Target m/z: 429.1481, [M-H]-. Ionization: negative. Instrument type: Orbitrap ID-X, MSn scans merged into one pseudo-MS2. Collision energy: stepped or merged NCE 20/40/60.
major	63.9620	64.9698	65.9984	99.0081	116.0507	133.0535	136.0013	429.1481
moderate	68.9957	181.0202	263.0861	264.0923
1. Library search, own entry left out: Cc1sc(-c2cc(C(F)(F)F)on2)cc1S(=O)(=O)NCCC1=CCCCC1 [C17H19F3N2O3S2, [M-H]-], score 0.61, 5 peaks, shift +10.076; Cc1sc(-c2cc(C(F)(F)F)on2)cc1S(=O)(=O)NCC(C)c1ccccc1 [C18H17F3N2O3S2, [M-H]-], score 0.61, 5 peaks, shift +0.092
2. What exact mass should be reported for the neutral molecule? 430.1562
3. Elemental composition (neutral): C22H26N2O5S
4. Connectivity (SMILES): COc1ccc(C(=O)N2CCc3cc(S(=O)(=O)NC4CCCC4)ccc32)c(OC)c1
